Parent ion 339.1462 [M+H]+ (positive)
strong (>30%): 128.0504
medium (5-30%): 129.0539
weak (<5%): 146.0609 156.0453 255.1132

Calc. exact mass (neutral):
338.1379
Anyone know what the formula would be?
C18H18N4O3
Major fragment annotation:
255.1132 C15H15N2O2+; 156.0453 C10H6NO+; 128.0504 C9H6N+
Translate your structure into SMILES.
Cc1noc(C2C(C)OCCN2C(=O)c2ccc3ccccc3n2)n1
MS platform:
Bruker timsTOF Pro 2
Energy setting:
40 eV
